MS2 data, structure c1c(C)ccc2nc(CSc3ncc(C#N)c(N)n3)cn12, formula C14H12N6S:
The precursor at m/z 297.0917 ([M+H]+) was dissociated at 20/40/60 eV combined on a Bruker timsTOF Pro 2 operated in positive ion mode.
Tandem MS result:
92.050:10 119.061:30[C7H7N2+] 145.077:100[C9H9N2+] 297.093:22[C14H13N6S+]
